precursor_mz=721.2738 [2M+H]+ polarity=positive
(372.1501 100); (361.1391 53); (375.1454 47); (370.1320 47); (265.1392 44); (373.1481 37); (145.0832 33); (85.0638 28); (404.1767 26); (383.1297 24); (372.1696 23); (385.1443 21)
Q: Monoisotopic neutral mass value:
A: 360.1335
Q: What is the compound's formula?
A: C19H16N6O2
Q: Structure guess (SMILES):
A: Cc1c(C(=O)O)nnn1-c1cccc2c1CCN(c1ncccc1C#N)C2
Q: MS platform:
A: Bruker timsTOF Pro 2
Q: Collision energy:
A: 20/40/60 eV combined
Q: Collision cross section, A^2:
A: 265.6
